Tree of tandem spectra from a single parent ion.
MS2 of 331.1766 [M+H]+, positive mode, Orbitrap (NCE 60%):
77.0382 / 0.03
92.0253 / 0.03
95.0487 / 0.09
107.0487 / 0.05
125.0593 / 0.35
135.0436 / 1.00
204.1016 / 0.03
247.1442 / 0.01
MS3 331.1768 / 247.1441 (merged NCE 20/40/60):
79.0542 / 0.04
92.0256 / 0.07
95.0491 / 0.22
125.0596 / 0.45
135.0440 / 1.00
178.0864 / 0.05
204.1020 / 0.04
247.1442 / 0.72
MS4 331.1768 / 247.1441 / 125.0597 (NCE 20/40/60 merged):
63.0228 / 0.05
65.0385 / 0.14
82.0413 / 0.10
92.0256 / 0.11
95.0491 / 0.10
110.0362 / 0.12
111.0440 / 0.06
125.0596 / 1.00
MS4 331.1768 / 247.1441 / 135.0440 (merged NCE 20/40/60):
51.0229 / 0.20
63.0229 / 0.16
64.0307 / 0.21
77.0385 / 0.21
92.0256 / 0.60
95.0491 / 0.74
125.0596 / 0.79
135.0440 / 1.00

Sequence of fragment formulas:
C17H23N4O3+, minus C3H4N2O gives C14H19N2O2+, minus C6H12N2 gives C8H7O2+
1. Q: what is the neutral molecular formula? C17H22N4O3
2. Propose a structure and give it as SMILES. COc1cccc(C(=O)N2CCN(C(C)c3nc(C)no3)CC2)c1
3. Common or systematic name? 1-(3-methoxybenzoyl)-4-[1-(3-methyl-1,2,4-oxadiazol-5-yl)ethyl]piperazine
